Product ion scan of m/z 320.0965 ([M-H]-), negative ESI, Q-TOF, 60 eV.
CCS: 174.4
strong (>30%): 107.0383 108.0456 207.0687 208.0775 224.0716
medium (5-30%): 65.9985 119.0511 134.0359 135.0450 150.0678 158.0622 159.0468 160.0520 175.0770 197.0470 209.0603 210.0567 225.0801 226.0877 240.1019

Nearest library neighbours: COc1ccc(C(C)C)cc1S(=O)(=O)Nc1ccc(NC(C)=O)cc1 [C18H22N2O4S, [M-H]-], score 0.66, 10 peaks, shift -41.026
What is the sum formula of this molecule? C16H19NO4S
What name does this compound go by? N-(3-hydroxyphenyl)-2-methoxy-5-(propan-2-yl)benzene-1-sulfonamide
What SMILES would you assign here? COc1ccc(C(C)C)cc1S(=O)(=O)Nc1cccc(O)c1
